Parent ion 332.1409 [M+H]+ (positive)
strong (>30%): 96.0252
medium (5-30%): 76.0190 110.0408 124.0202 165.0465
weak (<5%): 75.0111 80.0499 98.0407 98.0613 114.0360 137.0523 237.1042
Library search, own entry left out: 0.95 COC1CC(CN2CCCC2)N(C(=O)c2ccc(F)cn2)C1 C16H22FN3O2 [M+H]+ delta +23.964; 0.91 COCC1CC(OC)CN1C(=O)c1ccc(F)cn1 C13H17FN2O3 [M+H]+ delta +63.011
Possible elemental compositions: C17H18FN3O3 (+1.2 ppm), C9H22FN5O5S (+3.2 ppm), C12H24F2NO5P (-7.2 ppm); 55 CHNOPSFCl formulas within 10 ppm
Formula: C17H18FN3O3
Q: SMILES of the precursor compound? COC1CC(COc2cccnc2)N(C(=O)c2ncccc2F)C1
Which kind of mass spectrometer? Bruker timsTOF Pro 2
Collision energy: 60 eV
CCS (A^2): 174.7
